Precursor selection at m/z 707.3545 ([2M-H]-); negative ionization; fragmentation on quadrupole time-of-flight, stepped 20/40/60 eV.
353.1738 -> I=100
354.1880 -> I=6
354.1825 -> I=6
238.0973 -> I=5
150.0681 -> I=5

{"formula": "C18H22N6O2", "smiles": "Cc1nc2cc(C(=O)N3CCC(c4nc(N(C)C)no4)CC3)ccc2[nH]1"}
